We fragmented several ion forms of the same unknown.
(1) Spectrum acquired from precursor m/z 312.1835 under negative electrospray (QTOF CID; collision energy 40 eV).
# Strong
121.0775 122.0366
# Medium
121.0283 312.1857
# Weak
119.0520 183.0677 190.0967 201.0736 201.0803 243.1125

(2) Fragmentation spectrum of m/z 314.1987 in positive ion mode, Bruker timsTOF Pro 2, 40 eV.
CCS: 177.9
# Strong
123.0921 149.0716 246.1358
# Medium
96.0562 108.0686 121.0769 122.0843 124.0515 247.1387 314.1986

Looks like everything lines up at 313.1908 from 312.1835 as [M-H]-; 313.1914 from 314.1987 as [M+H]+ neutral.
FORMULA: C17H23N5O
FRAGMENTS: from the [M+H]+ precursor, 246.1358 C12H16N5O+, 149.0716 C8H9N2O+, 123.0921 C7H11N2+, 122.0843 C7H10N2+, 121.0769 C7H9N2+
SMILES: CCc1nnc(C)cc1C(=O)Nc1cnn(C2CCCC2)c1C
